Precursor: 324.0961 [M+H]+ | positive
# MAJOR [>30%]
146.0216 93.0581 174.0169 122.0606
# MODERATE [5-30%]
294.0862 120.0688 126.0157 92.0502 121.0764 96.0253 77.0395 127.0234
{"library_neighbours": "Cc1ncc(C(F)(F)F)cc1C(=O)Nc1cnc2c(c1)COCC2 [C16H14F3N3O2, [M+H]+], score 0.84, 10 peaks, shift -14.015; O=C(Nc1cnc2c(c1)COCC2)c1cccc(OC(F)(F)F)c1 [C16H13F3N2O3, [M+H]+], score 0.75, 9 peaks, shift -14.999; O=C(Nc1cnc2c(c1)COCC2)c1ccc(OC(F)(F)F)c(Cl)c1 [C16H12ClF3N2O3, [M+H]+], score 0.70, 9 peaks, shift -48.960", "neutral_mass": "323.0882", "formula": "C15H12F3N3O2", "smiles": "O=C(Nc1cnc2c(c1)COCC2)c1ccc(C(F)(F)F)nc1", "instrument": "Bruker timsTOF Pro 2", "collision_energy": "60 eV", "ccs": "177.9"}
